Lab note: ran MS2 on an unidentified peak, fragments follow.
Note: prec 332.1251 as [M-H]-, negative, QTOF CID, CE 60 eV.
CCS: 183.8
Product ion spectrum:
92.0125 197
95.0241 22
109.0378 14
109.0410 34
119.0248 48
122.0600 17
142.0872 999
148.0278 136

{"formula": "C16H19N3O5", "groups": "carboxylic acid, amide, piperidine, furan", "smiles": "CC1CC(C(=O)O)CN(C(=O)CCc2nc(-c3ccoc3)no2)C1"}
